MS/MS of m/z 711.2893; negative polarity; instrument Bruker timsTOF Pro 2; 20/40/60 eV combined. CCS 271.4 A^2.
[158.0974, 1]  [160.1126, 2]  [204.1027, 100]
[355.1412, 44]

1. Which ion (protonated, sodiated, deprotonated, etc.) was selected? [2M-H]-
2. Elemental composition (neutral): C18H20N4O4
3. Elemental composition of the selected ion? C36H39N8O8-
4. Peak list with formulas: 355.1412 C18H19N4O4-, 204.1027 C12H14NO2-
5. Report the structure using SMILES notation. COc1cc(NC(=O)N2CCC(c3ccccc3C(=O)O)CC2)ncn1
